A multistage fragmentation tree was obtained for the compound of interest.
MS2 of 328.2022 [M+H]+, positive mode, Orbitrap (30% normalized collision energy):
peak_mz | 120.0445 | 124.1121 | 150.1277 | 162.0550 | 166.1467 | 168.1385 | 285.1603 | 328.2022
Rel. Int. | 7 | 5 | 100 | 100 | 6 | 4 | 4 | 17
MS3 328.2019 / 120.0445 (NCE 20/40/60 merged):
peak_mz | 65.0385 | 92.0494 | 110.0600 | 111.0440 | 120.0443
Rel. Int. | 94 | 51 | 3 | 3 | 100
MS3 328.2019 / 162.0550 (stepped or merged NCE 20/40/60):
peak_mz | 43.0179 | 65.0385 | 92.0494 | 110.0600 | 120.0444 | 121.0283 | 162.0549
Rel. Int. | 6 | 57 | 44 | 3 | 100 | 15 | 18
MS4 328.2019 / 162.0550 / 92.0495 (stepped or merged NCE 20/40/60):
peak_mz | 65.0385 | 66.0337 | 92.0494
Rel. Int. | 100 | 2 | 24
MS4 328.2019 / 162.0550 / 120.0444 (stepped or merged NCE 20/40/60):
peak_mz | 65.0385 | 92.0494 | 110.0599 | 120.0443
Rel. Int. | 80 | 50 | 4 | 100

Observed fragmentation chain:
C19H26N3O2+, minus C12H20N2O gives C7H6NO+
C19H26N3O2+, minus C10H18N2 gives C9H8NO2+, minus C3H2O2 gives C6H6N+
C19H26N3O2+, minus C10H18N2 gives C9H8NO2+, minus C2H2O gives C7H6NO+
Anyone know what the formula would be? C19H25N3O2. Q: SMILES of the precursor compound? CC(=O)Nc1ccc(C(=O)N2CC(N3CC4CCCC4C3)C2)cc1.
